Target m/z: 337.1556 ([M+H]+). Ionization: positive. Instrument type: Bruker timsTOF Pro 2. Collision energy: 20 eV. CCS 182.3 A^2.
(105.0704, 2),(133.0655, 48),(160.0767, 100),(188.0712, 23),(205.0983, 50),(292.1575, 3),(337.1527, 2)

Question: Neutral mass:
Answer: 336.1474
Question: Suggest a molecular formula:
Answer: C20H20N2O3
Question: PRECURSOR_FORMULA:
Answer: C20H21N2O3+
Question: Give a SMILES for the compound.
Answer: c1cc(OC)cc2c(CC(=O)NC3CCc4c(O)cccc43)c[nH]c12
Question: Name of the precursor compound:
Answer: N-(4-hydroxy-2,3-dihydro-1H-inden-1-yl)-2-(5-methoxy-1H-indol-3-yl)acetamide
